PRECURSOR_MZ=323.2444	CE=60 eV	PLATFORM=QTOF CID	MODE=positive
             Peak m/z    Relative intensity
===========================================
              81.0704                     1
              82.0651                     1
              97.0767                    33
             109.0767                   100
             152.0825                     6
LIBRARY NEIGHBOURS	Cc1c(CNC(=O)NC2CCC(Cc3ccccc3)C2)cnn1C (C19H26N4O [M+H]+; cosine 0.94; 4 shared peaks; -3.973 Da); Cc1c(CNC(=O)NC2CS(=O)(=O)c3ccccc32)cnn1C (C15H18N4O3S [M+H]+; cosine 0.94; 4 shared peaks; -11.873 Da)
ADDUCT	[M+H]+
FORMULA	C17H30N4O2
PRECURSOR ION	C17H31N4O2+
SMILES	C1CC(NC(=O)NCc2cnn(C)c2C)CC(C(CC)CC)O1
NAME	3-[(1,5-dimethyl-1H-pyrazol-4-yl)methyl]-1-[2-(pentan-3-yl)oxan-4-yl]urea
